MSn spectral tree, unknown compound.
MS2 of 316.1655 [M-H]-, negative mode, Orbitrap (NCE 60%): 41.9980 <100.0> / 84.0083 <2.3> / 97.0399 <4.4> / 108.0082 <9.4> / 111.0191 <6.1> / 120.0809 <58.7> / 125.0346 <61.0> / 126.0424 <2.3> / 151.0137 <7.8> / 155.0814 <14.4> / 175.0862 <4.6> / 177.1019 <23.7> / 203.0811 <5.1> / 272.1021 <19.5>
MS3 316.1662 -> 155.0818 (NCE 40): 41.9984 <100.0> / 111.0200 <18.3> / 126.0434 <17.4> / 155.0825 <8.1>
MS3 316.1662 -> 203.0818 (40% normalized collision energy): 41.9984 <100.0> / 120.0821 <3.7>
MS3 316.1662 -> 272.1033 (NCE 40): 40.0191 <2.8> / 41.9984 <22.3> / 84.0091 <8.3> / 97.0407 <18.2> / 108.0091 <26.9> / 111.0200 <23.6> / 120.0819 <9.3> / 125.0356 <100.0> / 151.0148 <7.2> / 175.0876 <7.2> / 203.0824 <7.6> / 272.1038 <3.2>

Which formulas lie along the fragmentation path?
C17H22N3O3- -(C10H11NO)-> C7H11N2O2-
C17H22N3O3- -(C6H11NO)-> C11H11N2O2-
C17H22N3O3- -(C3H8)-> C14H14N3O3-
What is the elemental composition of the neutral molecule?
C17H23N3O3
Structural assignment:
CCC1(CC)NC(=O)N(CC(=O)Nc2cc(C)cc(C)c2)C1=O
